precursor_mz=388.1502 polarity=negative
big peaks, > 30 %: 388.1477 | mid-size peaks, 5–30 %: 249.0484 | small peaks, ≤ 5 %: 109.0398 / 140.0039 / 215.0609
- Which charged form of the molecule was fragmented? [M-H]-
- What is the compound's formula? C20H24FN3O2S
- What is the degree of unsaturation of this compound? 10
- Functional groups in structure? amide, thioether, benzene ring, pyrimidine, aryl fluoride
- Molecular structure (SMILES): O=C(Cc1cc(=O)nc(SCc2ccc(F)cc2)[nH]1)NCC1CCCCC1
- MS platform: Orbitrap ID-X
- Energy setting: NCE 20%
